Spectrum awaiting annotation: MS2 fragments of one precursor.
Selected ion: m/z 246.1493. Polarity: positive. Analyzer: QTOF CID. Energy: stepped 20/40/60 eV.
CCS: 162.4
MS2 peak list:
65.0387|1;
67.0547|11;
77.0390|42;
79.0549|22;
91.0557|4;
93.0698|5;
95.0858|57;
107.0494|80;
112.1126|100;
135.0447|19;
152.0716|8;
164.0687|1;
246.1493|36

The [M+H-H2O]+ assignment implies a neutral mass of 246.1493 + 17.0033 = 263.1526 Da.
Got 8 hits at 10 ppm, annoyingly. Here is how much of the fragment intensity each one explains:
C8H21N7OS -0.9 ppm, 75%
C15H21NO3 +1.7 ppm, 99%
C10H22ClN5O +4.9 ppm, 84%
C9H22N5O2P +5.6 ppm, 92%
C8H18FN7O2 +7.6 ppm, 92%
A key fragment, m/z 152.0716, matches C8H10NO2+ derived from C15H21NO3 and has no counterpart in C9H22N5O2P.
The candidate C15H21NO3 wins on explained fragment intensity; error +1.7 ppm, RDBE 6.
Identify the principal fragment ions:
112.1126 C7H14N+, loss of C8H6O2
107.0494 C7H7O+, loss of C8H13NO
95.0858 C7H11+, loss of C8H9NO2
79.0549 C6H7+, loss of C9H13NO2
77.0390 C6H5+, loss of C9H15NO2; phenyl
Likely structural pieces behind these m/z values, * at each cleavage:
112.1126 *NCC1(*)CCCCC1
107.0494 *Cc1ccccc1O
95.0858 *CC1(*)CCCCC1
77.0390 *c1ccccc1*
These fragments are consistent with N-[(1-hydroxycyclohexyl)methyl]-2-(2-hydroxyphenyl)acetamide, C15H21NO3 (O=C(Cc1ccccc1O)NCC1(O)CCCCC1).
